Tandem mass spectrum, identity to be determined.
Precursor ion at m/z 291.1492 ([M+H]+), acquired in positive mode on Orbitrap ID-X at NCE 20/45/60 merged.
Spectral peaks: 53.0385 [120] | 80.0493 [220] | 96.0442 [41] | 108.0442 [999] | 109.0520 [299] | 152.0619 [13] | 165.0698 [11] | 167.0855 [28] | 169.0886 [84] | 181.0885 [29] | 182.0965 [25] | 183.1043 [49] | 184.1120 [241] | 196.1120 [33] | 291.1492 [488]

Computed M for [M+H]+: 291.1492 - 1.0073 = 290.1419
Got 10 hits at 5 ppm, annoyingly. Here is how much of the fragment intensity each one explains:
C19H18N2O 0.0 ppm, 100%
C9H16F2N8O +1.4 ppm, 100%
C11H22N4O3S +2.3 ppm, 77%
C16H19FN2O2 -3.9 ppm, 99%
Coverage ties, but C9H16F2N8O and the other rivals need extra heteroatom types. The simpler C19H18N2O is right (0.0 ppm; RDBE 12).
Explaining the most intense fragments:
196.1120 C14H14N+, loss of C5H5NO
184.1120 C13H14N+, loss of C6H5NO
183.1043 C13H13N+, loss of C6H6NO
169.0886 C12H11N+, loss of C7H8NO
109.0520 C6H7NO+, loss of C13H12N
108.0442 C6H6NO+, loss of C13H13N
96.0442 C5H6NO+, loss of C14H13N
80.0493 C5H6N+, loss of C14H13NO
Suggested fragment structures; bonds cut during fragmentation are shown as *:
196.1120 *CNc1cc(-c2ccccc2)ccc1C
184.1120 *Nc1cc(-c2ccccc2)ccc1C
183.1043 *Nc1cc(-c2ccccc2)ccc1C
169.0886 *Nc1cc(-c2ccccc2)ccc1*
All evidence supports C19H18N2O with the connectivity Cc1ccc(-c2ccccc2)cc1NCc1ccc(=O)[nH]c1.
